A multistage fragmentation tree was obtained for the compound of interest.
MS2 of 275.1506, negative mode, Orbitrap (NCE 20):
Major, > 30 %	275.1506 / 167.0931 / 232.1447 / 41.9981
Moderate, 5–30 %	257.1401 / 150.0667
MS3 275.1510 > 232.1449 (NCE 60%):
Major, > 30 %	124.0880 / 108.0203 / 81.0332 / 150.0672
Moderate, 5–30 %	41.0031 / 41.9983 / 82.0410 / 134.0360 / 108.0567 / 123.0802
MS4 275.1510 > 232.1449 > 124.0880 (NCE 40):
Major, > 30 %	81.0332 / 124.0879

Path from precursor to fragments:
C14H19N4O2- -(CHNO)-> C13H18N3O- -(C7H8O)-> C6H10N3-
1. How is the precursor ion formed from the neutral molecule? [M-H]-
2. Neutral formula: C14H20N4O2
3. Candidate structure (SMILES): CC#CCCCC(=O)Nc1c(C(N)=O)n[nH]c1C(C)C
